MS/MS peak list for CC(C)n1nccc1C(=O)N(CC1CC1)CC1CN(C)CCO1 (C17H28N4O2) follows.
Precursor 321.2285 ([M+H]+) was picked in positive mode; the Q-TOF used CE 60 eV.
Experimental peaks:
70.0657 3 C4H8N+
81.0450 4
86.0968 3 C5H12N+
95.0247 100 C4H3N2O+
112.0766 5 C6H10NO+
114.0924 8 C6H12NO+
149.0717 3 C8H9N2O+
